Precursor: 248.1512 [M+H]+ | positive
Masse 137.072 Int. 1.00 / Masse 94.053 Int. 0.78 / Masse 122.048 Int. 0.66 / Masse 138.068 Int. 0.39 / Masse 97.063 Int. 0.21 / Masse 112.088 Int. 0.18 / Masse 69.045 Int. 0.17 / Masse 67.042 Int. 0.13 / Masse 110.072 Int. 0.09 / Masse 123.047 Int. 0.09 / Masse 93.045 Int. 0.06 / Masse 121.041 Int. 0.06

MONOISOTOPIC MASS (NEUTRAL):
247.1433
Candidate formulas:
C12H17N5O (+2.5 ppm), C12H25NS2 (+4.4 ppm), C11H22ClN3O (-4.9 ppm), C7H17F4N5 (+7.7 ppm), C11H21NO5 (+7.9 ppm); 7 CHNOPSFCl formulas within 10 ppm
Anyone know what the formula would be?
C12H17N5O
Which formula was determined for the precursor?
C12H18N5O+
Deduced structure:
[nH]1nc(C(=O)Nc2cc(C)nn2C)cc1C(C)C
Which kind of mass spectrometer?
Bruker timsTOF Pro 2
Collision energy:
60 eV
CCS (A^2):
161.0
